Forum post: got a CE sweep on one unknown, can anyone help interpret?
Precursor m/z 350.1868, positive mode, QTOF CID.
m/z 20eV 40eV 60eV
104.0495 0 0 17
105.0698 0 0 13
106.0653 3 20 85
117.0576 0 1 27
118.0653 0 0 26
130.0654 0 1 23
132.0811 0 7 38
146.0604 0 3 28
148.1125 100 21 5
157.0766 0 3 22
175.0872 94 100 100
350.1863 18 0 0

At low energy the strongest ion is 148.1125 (C10H14N+), but at high energy 175.0872 (C10H11N2O+) outgrows it.
Which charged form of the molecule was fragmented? [M+H]+. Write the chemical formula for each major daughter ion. 175.0872 C10H11N2O+, 157.0766 C10H9N2+, 148.1125 C10H14N+, 146.0604 C9H8NO+, 132.0811 C9H10N+, 130.0654 C9H8N+, 118.0653 C8H8N+, 117.0576 C8H7N+. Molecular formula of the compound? C21H23N3O2. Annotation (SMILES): CC1CCc2ccccc2N1C(=O)CNc1ccc2c(c1)C(=O)NCC2.
